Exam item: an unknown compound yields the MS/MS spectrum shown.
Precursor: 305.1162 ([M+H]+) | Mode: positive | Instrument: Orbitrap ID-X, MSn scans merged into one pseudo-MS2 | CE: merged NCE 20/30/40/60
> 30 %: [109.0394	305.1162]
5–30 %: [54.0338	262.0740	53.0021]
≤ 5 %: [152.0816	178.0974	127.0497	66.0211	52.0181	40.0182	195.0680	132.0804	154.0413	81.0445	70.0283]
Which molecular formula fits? C15H17ClN4O
Any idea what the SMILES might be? Cn1nccc1C(=O)N1CCN(c2ccc(Cl)cc2)CC1
So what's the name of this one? 1-(4-chlorophenyl)-4-[(1-methyl-1H-pyrazol-5-yl)carbonyl]piperazine
